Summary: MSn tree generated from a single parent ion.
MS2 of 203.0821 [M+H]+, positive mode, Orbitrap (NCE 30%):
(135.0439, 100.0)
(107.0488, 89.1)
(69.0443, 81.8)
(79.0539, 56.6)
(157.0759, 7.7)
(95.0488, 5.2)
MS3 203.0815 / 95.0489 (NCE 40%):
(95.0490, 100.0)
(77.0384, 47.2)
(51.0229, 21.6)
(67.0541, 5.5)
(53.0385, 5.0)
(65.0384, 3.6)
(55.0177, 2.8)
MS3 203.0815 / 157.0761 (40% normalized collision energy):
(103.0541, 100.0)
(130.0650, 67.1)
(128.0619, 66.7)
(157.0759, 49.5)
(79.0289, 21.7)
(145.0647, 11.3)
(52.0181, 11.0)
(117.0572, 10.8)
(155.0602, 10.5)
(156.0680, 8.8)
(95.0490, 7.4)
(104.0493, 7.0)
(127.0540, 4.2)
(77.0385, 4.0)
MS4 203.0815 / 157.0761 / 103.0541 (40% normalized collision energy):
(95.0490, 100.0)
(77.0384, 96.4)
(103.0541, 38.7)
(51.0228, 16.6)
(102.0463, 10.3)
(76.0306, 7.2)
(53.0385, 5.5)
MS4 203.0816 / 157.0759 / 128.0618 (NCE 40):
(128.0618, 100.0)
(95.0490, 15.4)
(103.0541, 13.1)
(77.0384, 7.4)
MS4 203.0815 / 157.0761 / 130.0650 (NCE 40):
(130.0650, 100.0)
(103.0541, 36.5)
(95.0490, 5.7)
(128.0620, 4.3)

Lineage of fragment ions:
C11H11N2O2+, minus CH2O2 gives C10H9N2+, minus C2H2N2 gives C8H7+
C11H11N2O2+, minus CH2O2 gives C10H9N2+, minus HN2 gives C10H8+
C11H11N2O2+, minus CH2O2 gives C10H9N2+, minus CHN gives C9H8N+
1. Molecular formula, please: C11H10N2O2
2. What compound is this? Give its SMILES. C(C(=O)O)(c1ccccc1)n1cccn1
